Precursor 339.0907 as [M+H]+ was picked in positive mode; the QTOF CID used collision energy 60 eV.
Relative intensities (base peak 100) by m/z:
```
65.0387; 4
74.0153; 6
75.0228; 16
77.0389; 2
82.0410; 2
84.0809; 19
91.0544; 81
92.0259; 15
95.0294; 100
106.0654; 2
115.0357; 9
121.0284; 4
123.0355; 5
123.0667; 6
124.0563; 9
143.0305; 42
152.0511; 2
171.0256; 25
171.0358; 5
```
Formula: C14H12F2N4O4
Groups: carboxylic acid; amide; benzene ring
Name: 7-[3-(difluoromethoxy)benzoyl]-5H,6H,7H,8H-[1,2,4]triazolo[4,3-a]pyrazine-6-carboxylic acid
Smiles: O=C(O)C1Cn2cnnc2CN1C(=O)c1cccc(OC(F)F)c1
